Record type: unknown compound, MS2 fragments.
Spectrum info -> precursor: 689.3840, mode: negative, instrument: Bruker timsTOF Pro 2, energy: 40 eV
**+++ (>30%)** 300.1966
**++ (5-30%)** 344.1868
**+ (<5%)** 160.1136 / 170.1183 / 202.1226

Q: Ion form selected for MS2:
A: [2M-H]-
Q: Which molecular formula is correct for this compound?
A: C20H27NO4
Q: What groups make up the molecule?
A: carboxylic acid; amide; benzene ring; piperidine
Q: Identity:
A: 1-[3-(5-methyloxolan-2-yl)propanoyl]-4-phenylpiperidine-4-carboxylic acid
Q: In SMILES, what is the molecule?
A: CC1CCC(CCC(=O)N2CCC(C(=O)O)(c3ccccc3)CC2)O1
